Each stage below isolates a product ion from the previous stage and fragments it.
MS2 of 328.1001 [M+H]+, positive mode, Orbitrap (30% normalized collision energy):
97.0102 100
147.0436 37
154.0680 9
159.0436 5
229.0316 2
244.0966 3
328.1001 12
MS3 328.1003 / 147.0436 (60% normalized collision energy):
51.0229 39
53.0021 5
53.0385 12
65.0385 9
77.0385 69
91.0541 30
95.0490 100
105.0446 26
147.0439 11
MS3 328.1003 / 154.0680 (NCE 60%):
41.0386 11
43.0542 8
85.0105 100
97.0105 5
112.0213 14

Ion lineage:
C18H18NO3S+, minus C9H11NOS gives C9H7O2+
C18H18NO3S+, minus C10H6O3 gives C8H12NS+
Which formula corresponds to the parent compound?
C18H17NO3S
Molecular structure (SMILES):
c1sccc1CN(CCC)C(=O)c1cc(=O)c2ccccc2o1
